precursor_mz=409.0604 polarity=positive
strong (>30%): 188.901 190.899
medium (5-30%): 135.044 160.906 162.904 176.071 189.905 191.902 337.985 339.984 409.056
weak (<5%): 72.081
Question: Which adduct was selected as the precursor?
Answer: [M+H]+
Question: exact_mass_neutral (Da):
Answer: 408.0507
Question: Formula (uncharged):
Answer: C18H21BrN2O2S
Question: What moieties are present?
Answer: amide, methoxy, tertiary amine, benzene ring, pyrrolidine, thiophene, aryl bromide
Question: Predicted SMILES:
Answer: COc1ccccc1C(CNC(=O)c1ccc(Br)s1)N1CCCC1
Question: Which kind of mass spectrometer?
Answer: Bruker timsTOF Pro 2
Question: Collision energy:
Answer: 20/40/60 eV combined
Question: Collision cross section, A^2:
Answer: 186.6
